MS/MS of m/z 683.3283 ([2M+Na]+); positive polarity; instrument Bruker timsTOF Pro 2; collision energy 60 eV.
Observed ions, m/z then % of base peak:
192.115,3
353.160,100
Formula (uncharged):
C17H22N4O3
Formula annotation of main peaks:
353.160 C17H22N4NaO3+, 192.115 C10H14N3O+
What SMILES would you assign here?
Cn1ccnc(N2CCCC(NC(=O)CCc3ccoc3)C2)c1=O
Compound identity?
3-(furan-3-yl)-N-[1-(4-methyl-3-oxo-3,4-dihydropyrazin-2-yl)piperidin-3-yl]propanamide
